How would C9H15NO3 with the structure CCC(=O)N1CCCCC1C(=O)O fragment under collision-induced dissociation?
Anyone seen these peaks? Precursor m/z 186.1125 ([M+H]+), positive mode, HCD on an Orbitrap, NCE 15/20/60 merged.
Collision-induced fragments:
picco 56.0492 int. 117
picco 57.0333 int. 49
picco 84.0804 int. 990
picco 130.0860 int. 999
picco 140.1068 int. 188
picco 168.1019 int. 44
picco 186.1126 int. 95
